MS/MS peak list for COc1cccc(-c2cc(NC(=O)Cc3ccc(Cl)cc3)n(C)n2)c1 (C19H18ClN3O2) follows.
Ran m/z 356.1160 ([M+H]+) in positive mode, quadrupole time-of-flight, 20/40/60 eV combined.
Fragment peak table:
LESS ABUNDANT (5-30%) | 125.0156 162.0916
ABUNDANT (>30%) | 204.1139 356.1171 189.0904 161.0951
Collision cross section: 192.1
